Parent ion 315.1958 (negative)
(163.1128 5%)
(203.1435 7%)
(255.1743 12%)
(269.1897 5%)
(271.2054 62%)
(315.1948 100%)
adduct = [M-H]-
candidate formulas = C14H29N4O2P (+0.8 ppm), C15H28F4O2 (+1.7 ppm), C20H28O3 (-2.4 ppm); 8 CHNOPSFCl formulas within 5 ppm
formula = C20H28O3
precursor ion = C20H27O3-
fragments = 271.2054 C19H27O-; 269.1897 C19H25O-; 255.1743 C18H23O-; 203.1435 C14H19O-; 163.1128 C11H15O-
class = Lipids and lipid-like molecules > Prenol lipids > Diterpenoids
groups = carboxylic acid; ketone
smiles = C=CC1(C)CC2CCC3C(C)(C(=O)O)CCCC3(C)C2=CC1=O
instrument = Orbitrap ID-X, MSn scans merged into one pseudo-MS2
collision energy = NCE 20/40/45/60 merged
